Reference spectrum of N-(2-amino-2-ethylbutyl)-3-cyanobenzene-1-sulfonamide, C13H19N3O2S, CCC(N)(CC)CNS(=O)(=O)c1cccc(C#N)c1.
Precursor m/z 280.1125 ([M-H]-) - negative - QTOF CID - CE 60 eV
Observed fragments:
peak 63.9625 4 [O2S-]
peak 64.9697 4 [HO2S-]
peak 102.0353 100 [C7H4N-]
peak 118.0305 5
peak 120.9993 4 [C6H3NS-]
Ion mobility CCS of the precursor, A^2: 166.4
